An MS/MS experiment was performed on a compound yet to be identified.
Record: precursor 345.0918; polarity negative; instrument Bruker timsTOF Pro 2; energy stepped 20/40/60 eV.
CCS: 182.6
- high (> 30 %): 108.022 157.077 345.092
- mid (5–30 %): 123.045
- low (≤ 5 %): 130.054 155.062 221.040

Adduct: [M-H]-
Formula: C17H18N2O4S
Smiles: c1cc(CC#N)ccc1NS(=O)(=O)CCOc1ccc(OC)cc1
